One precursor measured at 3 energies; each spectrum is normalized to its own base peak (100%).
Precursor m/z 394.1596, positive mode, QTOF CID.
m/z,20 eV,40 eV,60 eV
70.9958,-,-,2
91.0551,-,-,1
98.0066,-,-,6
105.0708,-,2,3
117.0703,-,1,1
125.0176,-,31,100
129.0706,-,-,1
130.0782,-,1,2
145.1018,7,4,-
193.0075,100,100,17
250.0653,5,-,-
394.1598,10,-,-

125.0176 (C5H5N2S+) becomes the base peak at high energy, while 193.0075 (C8H5N2O2S+) holds that role at low energy.
{"adduct": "[M+H]+", "fragments": "193.0075 C8H5N2O2S+, 125.0176 C5H5N2S+", "formula": "C22H23N3O2S", "name": "N-cyclopropyl-3-methyl-N-[3-(2-methylphenyl)cyclobutyl]-5-oxo-5H-[1,3]thiazolo[3,2-a]pyrimidine-6-carboxamide", "smiles": "Cc1ccccc1C1CC(N(C(=O)c2cnc3scc(C)n3c2=O)C2CC2)C1"}
